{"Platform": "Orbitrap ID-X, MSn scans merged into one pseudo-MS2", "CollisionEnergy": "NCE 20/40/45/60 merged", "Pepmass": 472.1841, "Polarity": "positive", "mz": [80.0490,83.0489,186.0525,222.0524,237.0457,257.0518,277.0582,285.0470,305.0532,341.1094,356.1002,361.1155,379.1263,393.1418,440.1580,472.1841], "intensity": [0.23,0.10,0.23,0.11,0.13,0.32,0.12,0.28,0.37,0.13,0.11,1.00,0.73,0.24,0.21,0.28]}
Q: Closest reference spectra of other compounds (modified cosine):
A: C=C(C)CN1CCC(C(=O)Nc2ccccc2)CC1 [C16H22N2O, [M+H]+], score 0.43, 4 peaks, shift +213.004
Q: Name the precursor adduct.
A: [M+H]+
Q: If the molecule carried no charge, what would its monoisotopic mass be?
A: 471.1770
Q: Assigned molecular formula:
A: C25H24F3N3O3
Q: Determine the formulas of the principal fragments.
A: 440.1580 C24H21F3N3O2+; 393.1418 C20H20F3N2O3+; 379.1263 C19H18F3N2O3+; 361.1155 C19H16F3N2O2+; 341.1094 C19H15F2N2O2+; 305.0532 C15H8F3N2O2+; 186.0525 C9H7F3N+; 80.0490 C5H6N+
Q: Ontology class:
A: Organoheterocyclic compounds > Quinolines and derivatives > Phenylquinolines
Q: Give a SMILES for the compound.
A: COC(=O)C1=C(N)N(c2cccc(C(F)(F)F)c2)C2=C(C(=O)CC(C)(C)C2)C1c1cccnc1
